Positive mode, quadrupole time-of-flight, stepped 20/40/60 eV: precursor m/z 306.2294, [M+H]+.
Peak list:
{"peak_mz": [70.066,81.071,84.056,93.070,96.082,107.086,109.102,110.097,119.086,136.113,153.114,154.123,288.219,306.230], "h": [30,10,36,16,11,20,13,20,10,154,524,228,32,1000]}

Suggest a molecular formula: C16H27N5O
Any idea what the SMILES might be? CC(CC(=O)Nc1ccn(C2CCNC2)n1)C1CCNCC1
Compound: 3-(piperidin-4-yl)-N-[1-(pyrrolidin-3-yl)-1H-pyrazol-3-yl]butanamide
